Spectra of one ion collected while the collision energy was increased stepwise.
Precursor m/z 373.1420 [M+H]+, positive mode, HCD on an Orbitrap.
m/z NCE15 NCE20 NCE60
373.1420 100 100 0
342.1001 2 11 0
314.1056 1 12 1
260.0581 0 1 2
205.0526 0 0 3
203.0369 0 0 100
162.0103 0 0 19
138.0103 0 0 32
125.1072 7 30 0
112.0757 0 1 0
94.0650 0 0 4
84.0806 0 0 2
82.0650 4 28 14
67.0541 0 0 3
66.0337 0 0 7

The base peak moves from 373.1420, C19H22ClN4O2+, at the lowest energy to 203.0369, C11H8ClN2+, at the highest.
Fragments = 342.1001 C18H17ClN3O2+, 314.1056 C17H17ClN3O+, 203.0369 C11H8ClN2+, 125.1072 C7H13N2+, 82.0650 C5H8N+
Formula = C19H21ClN4O2
Smiles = CNC(=O)C1CCN(C(=O)c2cc(C)nc(-c3ccc(Cl)cc3)n2)CC1
